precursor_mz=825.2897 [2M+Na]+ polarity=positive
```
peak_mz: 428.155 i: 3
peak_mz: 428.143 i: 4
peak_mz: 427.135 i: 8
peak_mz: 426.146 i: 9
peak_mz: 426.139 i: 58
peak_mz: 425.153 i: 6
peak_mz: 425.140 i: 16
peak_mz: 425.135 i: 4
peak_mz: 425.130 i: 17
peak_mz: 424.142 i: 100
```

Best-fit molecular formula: C21H24ClN3O3
Instrument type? Bruker timsTOF Pro 2
CE: 20 eV
